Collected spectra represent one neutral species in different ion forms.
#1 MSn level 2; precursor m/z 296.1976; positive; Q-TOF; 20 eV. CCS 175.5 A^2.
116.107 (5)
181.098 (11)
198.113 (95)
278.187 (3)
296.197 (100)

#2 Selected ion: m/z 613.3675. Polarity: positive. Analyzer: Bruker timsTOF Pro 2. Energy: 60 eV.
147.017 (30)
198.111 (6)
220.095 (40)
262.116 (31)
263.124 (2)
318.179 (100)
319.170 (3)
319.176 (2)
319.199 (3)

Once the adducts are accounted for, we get 295.1903 from 296.1976 as [M+H]+; 295.1891 from 613.3675 as [2M+Na]+.
Question: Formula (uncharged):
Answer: C15H25N3O3
Question: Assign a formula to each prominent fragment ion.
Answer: from the [M+H]+ precursor, 181.098 C9H13N2O2+, 116.107 C6H14NO+
Question: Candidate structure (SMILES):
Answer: CC1CN(C(=O)CCc2nc(C(C)(C)C)no2)CC(C)O1
